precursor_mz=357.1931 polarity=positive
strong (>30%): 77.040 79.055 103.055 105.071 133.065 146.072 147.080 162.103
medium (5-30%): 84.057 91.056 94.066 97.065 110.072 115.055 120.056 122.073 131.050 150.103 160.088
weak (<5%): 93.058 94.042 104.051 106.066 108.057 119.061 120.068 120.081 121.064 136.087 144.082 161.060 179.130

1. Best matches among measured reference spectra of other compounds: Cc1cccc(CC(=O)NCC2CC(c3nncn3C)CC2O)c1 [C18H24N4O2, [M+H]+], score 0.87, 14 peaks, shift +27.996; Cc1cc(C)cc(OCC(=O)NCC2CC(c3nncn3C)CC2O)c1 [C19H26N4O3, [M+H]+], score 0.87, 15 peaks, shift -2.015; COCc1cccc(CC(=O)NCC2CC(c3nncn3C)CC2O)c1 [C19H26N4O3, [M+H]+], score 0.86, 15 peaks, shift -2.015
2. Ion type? [M+H]+
3. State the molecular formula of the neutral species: C19H24N4O3
4. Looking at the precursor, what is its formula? C19H25N4O3+
5. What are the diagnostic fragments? 77.040 = phenyl
6. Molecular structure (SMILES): Cn1cnnc1C1CC(O)C(CNC(=O)C2(Oc3ccccc3)CC2)C1
7. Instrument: Bruker timsTOF Pro 2
8. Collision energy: 60 eV
9. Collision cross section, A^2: 188.8
